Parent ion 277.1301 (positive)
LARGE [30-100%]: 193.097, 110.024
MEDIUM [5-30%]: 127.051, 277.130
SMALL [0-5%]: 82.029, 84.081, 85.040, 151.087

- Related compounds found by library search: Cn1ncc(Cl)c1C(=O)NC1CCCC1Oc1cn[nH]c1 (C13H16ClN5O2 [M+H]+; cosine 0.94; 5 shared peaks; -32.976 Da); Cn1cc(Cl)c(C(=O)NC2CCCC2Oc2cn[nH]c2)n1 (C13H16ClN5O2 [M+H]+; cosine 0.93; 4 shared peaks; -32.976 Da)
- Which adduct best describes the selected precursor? [M+H]+
- Possible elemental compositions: C13H16N4O3 (+2.1 ppm), C8H17ClN8O (+5.2 ppm), C8H16F4N4O2 (+6.8 ppm); 16 CHNOPSFCl formulas within 10 ppm
- Determine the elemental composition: C13H16N4O3
- Peak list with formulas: 193.097 C10H13N2O2+; 127.051 C5H7N2O2+; 110.024 C5H4NO2+
- What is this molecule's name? 4-methyl-N-[(1S,2R)-2-(1H-pyrazol-4-yloxy)cyclopentyl]-1,3-oxazole-5-carboxamide
- Annotation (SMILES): Cc1ncoc1C(=O)NC1CCCC1Oc1cn[nH]c1
- Which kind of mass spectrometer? Bruker timsTOF Pro 2
- Collision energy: 20 eV
- CCS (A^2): 167.8
